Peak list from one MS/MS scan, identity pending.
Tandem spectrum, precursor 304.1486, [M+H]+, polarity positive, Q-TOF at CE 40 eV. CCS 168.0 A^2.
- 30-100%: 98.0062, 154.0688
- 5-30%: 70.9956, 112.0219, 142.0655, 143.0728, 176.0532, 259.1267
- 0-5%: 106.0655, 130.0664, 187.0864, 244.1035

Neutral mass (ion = [M+H]+): 304.1486 - 1.0073 = 303.1413 Da.
Within 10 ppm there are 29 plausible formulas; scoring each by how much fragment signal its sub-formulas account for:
C13H22FN3O2S -1.2 ppm, 70%
C16H21N3OS +2.6 ppm, 94%
C14H26NO2PS -2.8 ppm, 69%
C9H18FN9S +7.7 ppm, 86%
C13H25N3OS2 -8.5 ppm, 69%
Fragment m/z 259.1267 (C15H19N2S+) is derivable from C16H21N3OS only; C9H18FN9S lacks the atoms for it.
Since C16H21N3OS explains more fragment intensity than any rival, it was chosen (+2.6 ppm, RDBE 8).
Explained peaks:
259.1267 C15H19N2S+, loss of formamide (or NH3 + CO) (CH3NO)
154.0688 C8H12NS+, loss of C8H10N2O
98.0062 C4H4NS+, loss of C12H18N2O
Fragment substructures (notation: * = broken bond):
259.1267 *Cc1ccc(NCc2csc(C(C)(C)C)n2)cc1
154.0688 *Cc1csc(C(C)(C)C)n1
98.0062 *Cc1csc(*)n1
The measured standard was 2-(4-{[(2-tert-butyl-1,3-thiazol-4-yl)methyl]amino}phenyl)acetamide (C16H21N3OS), SMILES CC(C)(C)c1nc(CNc2ccc(CC(N)=O)cc2)cs1.
